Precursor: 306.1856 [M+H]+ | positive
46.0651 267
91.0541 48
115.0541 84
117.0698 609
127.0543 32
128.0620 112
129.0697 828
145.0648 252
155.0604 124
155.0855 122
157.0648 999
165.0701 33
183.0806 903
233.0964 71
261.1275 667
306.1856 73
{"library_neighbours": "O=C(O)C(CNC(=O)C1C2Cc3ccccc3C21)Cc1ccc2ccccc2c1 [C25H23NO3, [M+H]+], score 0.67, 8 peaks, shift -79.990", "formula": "C21H23NO", "precursor_ion": "C21H24NO+", "rdbe": "11", "smiles": "CN(C)C(CCOc1cccc2ccccc12)c1ccccc1", "name": "Dapoxetine", "instrument": "Orbitrap ID-X", "collision_energy": "stepped or merged NCE 20/30/60"}
